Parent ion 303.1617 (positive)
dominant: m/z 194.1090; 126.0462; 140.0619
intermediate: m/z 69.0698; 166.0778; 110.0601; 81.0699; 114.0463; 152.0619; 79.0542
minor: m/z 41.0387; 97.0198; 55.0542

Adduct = [M+H]+
Candidate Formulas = C16H19FN4O (+0.4 ppm), C12H24F2O6 (+1.1 ppm), C18H23ClN2 (-1.8 ppm), C15H26O4S (-2.5 ppm), C15H23FO5 (+4.9 ppm); 11 CHNOPSFCl formulas within 5 ppm
Formula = C16H19FN4O
Fragments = 194.1090 C10H13FN3+; 166.0778 C8H9FN3+; 140.0619 C6H7FN3+; 126.0462 C5H5FN3+; 69.0698 C5H9+
Smiles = Cc1cnccc1OCC1CCN(c2ncncc2F)CC1
Instrument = Orbitrap ID-X
Collision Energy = NCE 60%
